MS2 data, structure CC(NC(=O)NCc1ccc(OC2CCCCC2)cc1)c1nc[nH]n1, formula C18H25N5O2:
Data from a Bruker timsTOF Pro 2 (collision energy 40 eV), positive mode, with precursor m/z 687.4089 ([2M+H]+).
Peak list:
344.208,9 C18H26N5O2+; 296.177,4; 189.128,100 C13H17O+; 113.083,66 C4H9N4+; 108.061,2;
107.050,79 C7H7O+; 96.056,14 C4H6N3+
CCS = 265.8
